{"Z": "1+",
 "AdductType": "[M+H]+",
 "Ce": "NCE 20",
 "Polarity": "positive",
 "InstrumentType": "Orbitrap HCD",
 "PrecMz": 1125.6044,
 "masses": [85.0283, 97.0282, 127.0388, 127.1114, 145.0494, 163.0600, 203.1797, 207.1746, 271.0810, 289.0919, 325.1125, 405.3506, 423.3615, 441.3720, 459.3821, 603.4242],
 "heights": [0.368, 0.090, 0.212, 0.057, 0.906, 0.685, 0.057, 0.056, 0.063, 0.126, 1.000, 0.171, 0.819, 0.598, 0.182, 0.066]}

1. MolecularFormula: C54H92O24
2. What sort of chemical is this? Steroids and steroid derivatives
3. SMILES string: CC(CCC(OC1OC(COC2OC(CO)C(O)C(O)C2O)C(O)C(O)C1OC1OC(CO)C(O)C(O)C1O)C(C)(C)O)C1CCC2(C)C3CC=C4C(CCC(OC5OC(CO)C(O)C(O)C5O)C4(C)C)C3(C)C(O)CC12C
4. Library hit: Siamenoside I
